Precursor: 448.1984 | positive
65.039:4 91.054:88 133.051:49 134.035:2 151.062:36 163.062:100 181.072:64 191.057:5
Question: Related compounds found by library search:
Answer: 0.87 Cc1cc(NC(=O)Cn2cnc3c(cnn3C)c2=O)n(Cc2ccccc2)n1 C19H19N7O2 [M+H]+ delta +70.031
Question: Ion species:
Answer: [M+H]+
Question: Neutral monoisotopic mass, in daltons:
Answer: 447.1907
Question: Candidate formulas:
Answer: C17H31ClN7O3P (-0.7 ppm), C24H25N5O4 (+1.0 ppm), C14H34N5O7PS (-1.2 ppm), C17H33F3N3O3PS (-4.7 ppm), C13H27F2N7O8 (+4.9 ppm); 78 CHNOPSFCl formulas within 5 ppm
Question: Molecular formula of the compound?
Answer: C24H25N5O4
Question: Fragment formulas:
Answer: 191.057 C8H7N4O2+; 163.062 C7H7N4O+; 151.062 C6H7N4O+; 133.051 C6H5N4+; 91.054 C7H7+
Question: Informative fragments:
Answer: 91.054 = benzyl/tropylium
Question: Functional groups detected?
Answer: amide, alcohol, methoxy, benzene ring, pyrazole, pyrimidine
Question: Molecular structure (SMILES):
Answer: COc1cccc(C(O)CN(Cc2ccccc2)C(=O)Cn2cnc3c(cnn3C)c2=O)c1
Question: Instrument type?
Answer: Orbitrap ID-X
Question: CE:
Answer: 60% (normalized)
